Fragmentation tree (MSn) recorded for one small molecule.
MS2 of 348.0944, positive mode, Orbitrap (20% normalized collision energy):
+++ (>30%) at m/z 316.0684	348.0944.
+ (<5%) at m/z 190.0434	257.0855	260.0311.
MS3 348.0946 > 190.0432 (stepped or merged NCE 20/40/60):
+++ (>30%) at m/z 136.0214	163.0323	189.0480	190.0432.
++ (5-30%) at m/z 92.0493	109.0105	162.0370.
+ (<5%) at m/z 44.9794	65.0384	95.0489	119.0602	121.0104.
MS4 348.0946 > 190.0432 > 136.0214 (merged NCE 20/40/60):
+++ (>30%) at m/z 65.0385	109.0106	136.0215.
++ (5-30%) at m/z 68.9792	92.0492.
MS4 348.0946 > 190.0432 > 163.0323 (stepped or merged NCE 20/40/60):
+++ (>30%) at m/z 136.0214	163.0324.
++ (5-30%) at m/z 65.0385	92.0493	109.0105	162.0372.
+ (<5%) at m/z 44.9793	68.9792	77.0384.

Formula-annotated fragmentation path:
C15H18N5OS2+ -(C6H10N2OS)-> C9H8N3S+ -(C2H2N2)-> C7H6NS+
C15H18N5OS2+ -(C6H10N2OS)-> C9H8N3S+ -(CHN)-> C8H7N2S+
{"adduct": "[M+H]+", "formula": "C15H17N5OS2", "smiles": "COCc1nsc(N2CCN(c3nc4ccccc4s3)CC2)n1", "name": "2-{4-[3-(methoxymethyl)-1,2,4-thiadiazol-5-yl]piperazin-1-yl}-1,3-benzothiazole"}
